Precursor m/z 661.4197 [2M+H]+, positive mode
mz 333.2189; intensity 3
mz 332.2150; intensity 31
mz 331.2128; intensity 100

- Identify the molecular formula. C18H26N4O2
- Instrument: Bruker timsTOF Pro 2
- Energy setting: stepped 20/40/60 eV
- CCS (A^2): 249.8
